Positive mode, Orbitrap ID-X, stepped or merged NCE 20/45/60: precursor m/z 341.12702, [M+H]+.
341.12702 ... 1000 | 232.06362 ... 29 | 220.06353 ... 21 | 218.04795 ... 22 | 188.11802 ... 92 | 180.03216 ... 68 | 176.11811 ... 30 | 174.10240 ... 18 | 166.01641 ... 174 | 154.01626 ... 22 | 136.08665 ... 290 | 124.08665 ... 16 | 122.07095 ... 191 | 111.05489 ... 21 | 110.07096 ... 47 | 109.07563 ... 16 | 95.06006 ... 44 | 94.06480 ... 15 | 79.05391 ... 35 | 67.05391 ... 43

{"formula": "C17H17ClN6", "precursor_ion": "C17H18ClN6+", "rdbe": "12", "smiles": "Cc1ccnc(N2CC3CN(c4ncc(C#N)cc4Cl)CC3C2)n1"}
